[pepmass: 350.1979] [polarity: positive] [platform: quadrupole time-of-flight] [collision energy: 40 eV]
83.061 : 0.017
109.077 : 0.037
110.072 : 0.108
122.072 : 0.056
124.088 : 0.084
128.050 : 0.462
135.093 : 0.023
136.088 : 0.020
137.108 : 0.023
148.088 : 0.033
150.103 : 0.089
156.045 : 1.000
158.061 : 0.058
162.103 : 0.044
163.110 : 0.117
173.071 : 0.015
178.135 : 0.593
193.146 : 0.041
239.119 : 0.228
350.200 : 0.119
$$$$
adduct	[M+H]+
formula	C20H23N5O
smiles	Cc1cc(N2CCCC(NC(=O)c3cnc4ccccc4c3)C2)n(C)n1
